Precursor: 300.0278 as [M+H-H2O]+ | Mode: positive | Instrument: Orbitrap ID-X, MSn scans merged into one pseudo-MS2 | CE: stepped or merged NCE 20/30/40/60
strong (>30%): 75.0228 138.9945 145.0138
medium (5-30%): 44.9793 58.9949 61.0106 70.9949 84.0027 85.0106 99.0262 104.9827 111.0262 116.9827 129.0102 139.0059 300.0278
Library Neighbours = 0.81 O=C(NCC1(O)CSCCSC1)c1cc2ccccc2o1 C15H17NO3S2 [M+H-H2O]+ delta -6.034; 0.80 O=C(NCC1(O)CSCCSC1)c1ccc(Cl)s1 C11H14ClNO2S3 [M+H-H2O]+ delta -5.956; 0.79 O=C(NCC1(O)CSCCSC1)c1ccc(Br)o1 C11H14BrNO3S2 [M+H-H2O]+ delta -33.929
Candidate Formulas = C13H16ClNO2S2 (0.0 ppm), C11H4FN7O4 (+0.7 ppm), C10H14ClF2NO4S (+3.4 ppm); 40 CHNOPSFCl formulas within 5 ppm
Formula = C13H16ClNO2S2
Name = 3-Chloro-N-[(6-hydroxy-1,4-dithiepan-6-yl)methyl]benzamide
Smiles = O=C(NCC1(O)CSCCSC1)c1cccc(Cl)c1
